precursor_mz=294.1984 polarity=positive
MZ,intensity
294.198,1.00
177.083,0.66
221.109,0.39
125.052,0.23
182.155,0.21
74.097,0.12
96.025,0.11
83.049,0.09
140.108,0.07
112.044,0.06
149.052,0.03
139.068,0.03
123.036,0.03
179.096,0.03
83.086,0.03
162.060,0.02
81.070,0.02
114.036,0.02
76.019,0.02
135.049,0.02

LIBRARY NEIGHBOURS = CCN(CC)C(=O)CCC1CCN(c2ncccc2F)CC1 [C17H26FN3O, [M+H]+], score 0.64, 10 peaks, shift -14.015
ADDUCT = [M+H]+
NEUTRAL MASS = 293.1903
CANDIDATE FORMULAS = C13H25F2N3O2 (-1.2 ppm), C16H24FN3O (+2.7 ppm), C14H29FNO2P (-3.0 ppm), C15H29ClFNO (-3.6 ppm), C19H23N3 (+6.6 ppm); 10 CHNOPSFCl formulas within 10 ppm
FORMULA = C16H24FN3O
RDBE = 6
SMILES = N(C)(C(=O)CC1CCN(c2ncccc2F)CC1)C(C)C
INSTRUMENT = Bruker timsTOF Pro 2
COLLISION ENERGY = 20/40/60 eV combined
CCS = 166.2
